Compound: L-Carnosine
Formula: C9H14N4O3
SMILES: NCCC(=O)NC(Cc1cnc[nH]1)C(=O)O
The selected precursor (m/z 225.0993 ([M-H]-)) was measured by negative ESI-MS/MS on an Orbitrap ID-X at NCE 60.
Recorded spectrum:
over 30%: 58.029 [C2H4NO-] 80.037 [C4H4N2-] 81.045 [C4H5N2-] 93.045 [C5H5N2-] 110.072 [C5H8N3-]
5 to 30%: 41.998 [CNO-] 67.030 [C3H3N2-] 154.062 [C6H8N3O2-]
